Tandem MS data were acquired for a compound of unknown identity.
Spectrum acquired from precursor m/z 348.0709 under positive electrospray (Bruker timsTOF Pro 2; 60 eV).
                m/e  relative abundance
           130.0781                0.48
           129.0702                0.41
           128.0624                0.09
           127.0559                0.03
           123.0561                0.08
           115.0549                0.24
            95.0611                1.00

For [M+H]+ the neutral molecule weighs 348.0709 - 1.0073 = 347.0636.
The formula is C16H18BrN3O (+0.9 ppm, RDBE 9).
Top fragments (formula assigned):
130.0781 C10H10+, loss of C6H9BrN3O
129.0702 C10H9+, loss of C6H10BrN3O
128.0624 C10H8+, loss of C6H11BrN3O
127.0559 C10H7+, loss of C6H12BrN3O
123.0561 C6H7N2O+, loss of C10H12BrN
115.0549 C9H7+, loss of C7H12BrN3O
95.0611 C5H7N2+, loss of C11H12BrNO
Putative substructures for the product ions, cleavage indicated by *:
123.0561 *C(=O)Cc1cc(C)[nH]n1
95.0611 *Cc1cc(C)[nH]n1
The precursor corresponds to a C16H18BrN3O species with structure Cc1cc(CC(=O)N2CCCC2c2cccc(Br)c2)n[nH]1.
